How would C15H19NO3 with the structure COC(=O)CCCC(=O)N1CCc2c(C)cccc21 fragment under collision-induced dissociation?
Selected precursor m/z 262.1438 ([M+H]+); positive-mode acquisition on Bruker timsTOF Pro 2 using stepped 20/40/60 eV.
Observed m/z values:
# m/z	intensidade	atribuição
101.060	19	C5H9O2+
105.070	4	C8H9+
115.055	14	C9H7+
116.052	6	C8H6N+
117.058	14	C8H7N+
118.065	7	C8H8N+
119.074	14	C8H9N+
129.055	20	C6H9O3+
132.081	20	C9H10N+
134.097	48	C9H12N+
140.050	4	C10H6N+
142.066	42	C10H8N+
160.077	27	C10H10NO+
202.124	90	C13H16NO+
230.118	100	C14H16NO2+
262.145	4	C15H20NO3+
